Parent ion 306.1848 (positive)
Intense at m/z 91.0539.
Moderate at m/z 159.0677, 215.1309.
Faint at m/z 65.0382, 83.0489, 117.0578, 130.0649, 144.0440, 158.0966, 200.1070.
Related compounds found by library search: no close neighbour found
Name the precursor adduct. [M+H]+
Neutral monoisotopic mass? 305.1780
Which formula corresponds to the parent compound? C21H23NO
Label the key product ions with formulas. 215.1309 C14H17NO+, 159.0677 C10H9NO+, 91.0539 C7H7+
Present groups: ketone, aniline nitrogen, benzene ring
Structure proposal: CC1(C)CC(=O)C=C(N(Cc2ccccc2)c2ccccc2)C1
Instrument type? Orbitrap ID-X
Which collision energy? NCE 60%
